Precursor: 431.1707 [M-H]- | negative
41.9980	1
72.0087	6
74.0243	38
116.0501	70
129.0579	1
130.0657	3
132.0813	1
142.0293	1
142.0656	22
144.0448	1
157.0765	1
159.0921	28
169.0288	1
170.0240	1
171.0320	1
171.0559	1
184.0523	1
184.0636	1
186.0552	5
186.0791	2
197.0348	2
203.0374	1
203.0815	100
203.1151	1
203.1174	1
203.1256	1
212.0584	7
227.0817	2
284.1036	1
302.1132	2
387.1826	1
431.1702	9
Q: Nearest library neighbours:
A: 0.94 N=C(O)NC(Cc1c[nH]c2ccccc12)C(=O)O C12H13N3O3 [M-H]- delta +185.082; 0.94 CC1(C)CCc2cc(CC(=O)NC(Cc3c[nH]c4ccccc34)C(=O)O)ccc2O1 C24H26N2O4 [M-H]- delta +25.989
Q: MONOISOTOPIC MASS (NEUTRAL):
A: 432.1798
Q: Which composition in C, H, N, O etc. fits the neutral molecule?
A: C24H24N4O4
Q: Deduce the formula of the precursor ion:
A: C24H23N4O4-
Q: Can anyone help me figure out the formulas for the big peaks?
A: 212.0584 C12H8N2O2-; 203.0815 C11H11N2O2-; 186.0552 C11H8NO2-; 159.0921 C10H11N2-; 142.0656 C10H8N-; 116.0501 C8H6N-; 74.0243 C2H4NO2-; 72.0087 C2H2NO2-
Q: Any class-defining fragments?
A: 74.0243 = glycinate
Q: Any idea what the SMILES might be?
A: COc1ccc(-c2n[nH]c(C)c2CC(=O)NC(Cc2c[nH]c3ccccc23)C(=O)O)cc1
Q: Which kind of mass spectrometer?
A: Orbitrap ID-X, MSn scans merged into one pseudo-MS2
Q: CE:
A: NCE 20/30/40/60 merged
